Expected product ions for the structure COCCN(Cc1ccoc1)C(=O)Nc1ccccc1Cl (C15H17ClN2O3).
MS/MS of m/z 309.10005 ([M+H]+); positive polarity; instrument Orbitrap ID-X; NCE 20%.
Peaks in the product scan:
strong (>30%): 81.03335 [C5H5O+]
medium (5-30%): 76.07558 [C3H10NO+] 140.02606 156.10181 [C8H14NO2+] 208.05244 277.07391 [C14H14ClN2O2+]
weak (<5%): 44.04952 [C2H6N+] 74.05991 [C3H8NO+] 124.07550 [C7H10NO+] 197.04764 [C9H10ClN2O+]
